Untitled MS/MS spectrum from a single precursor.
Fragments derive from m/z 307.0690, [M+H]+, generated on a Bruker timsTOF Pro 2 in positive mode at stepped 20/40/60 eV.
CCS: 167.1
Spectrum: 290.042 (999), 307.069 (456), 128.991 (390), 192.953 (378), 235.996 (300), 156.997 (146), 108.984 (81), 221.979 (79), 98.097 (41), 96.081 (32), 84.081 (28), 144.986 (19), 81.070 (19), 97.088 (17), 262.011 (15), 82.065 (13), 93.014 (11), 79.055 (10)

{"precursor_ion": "C12H17ClFN2O2S+", "diagnostic_ions": "84.081 = tetrahydropyridinium (piperidine type)", "formula": "C12H16ClFN2O2S", "groups": "primary amine; sulfonamide; benzene ring; piperidine; aryl fluoride; aryl chloride", "smiles": "NCC1CCCCN1S(=O)(=O)c1cccc(Cl)c1F", "name": "1-[1-(3-chloro-2-fluorobenzenesulfonyl)piperidin-2-yl]methanamine"}
